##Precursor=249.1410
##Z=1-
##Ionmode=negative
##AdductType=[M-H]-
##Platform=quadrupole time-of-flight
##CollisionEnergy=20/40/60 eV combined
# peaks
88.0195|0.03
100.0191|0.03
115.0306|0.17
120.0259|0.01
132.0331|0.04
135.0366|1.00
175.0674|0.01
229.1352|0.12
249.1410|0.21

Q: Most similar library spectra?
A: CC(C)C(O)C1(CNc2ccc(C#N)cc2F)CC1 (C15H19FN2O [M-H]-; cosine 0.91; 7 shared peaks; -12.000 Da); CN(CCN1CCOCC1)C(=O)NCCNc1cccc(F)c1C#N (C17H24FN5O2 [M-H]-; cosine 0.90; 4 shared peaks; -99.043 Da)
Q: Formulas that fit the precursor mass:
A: C14H19FN2O (+0.5 ppm), C11H20F2N2O2 (-4.0 ppm), C12H24FO2P (-6.1 ppm), C13H24ClFO (-6.8 ppm), C14H22N2S (-8.4 ppm); 9 CHNOPSFCl formulas within 10 ppm
Q: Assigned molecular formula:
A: C14H19FN2O
Q: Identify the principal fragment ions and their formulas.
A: 229.1352 C14H17N2O-, 135.0366 C7H4FN2-, 115.0306 C7H3N2-
Q: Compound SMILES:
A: CCC(CC(C)CO)Nc1ccc(C#N)cc1F
